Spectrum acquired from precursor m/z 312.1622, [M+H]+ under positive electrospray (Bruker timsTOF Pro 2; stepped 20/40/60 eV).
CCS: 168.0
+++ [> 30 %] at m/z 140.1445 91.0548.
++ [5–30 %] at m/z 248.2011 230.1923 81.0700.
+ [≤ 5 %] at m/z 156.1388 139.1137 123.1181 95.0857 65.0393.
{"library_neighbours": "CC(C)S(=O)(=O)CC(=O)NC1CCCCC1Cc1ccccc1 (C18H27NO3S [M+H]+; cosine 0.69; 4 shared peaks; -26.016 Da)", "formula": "C16H25NO3S", "smiles": "O=S(=O)(Cc1ccccc1)NCC1(CCO)CCCCC1"}
